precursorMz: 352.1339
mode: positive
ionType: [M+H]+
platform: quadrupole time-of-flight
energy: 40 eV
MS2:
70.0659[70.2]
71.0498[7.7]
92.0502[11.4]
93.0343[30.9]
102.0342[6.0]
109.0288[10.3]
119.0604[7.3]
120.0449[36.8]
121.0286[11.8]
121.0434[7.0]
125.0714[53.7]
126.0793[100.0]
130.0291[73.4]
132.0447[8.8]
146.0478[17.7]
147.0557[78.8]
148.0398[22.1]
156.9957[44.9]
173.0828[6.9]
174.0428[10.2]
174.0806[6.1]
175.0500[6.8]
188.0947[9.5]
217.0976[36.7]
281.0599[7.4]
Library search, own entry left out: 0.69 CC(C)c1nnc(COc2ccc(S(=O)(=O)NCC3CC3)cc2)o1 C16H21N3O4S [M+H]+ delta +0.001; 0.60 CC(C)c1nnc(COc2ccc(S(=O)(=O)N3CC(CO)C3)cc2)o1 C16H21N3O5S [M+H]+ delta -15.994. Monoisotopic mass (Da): 351.1253. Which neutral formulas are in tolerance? C14H15F2N7O2 (+3.1 ppm), C16H21N3O4S (+3.8 ppm), C20H13N7 (+9.6 ppm); 73 CHNOPSFCl formulas within 10 ppm. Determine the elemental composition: C16H21N3O4S. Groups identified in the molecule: sulfonamide, benzene ring, pyrrolidine. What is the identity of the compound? 2-(propan-2-yl)-5-{[4-(pyrrolidine-1-sulfonyl)phenoxy]methyl}-1,3,4-oxadiazole. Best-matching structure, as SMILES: CC(C)c1nnc(COc2ccc(S(=O)(=O)N3CCCC3)cc2)o1.
